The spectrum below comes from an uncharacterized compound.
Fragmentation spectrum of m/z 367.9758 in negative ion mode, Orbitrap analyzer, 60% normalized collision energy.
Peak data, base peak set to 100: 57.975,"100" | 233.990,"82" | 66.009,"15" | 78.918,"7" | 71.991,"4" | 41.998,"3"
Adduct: [M-H]-
Formula: C14H12ClN3OS3
Groups: amide, thioether, benzene ring, thiazole, aryl chloride
Smiles: O=C(CSC1=NCCS1)Nc1nc(-c2ccc(Cl)cc2)cs1
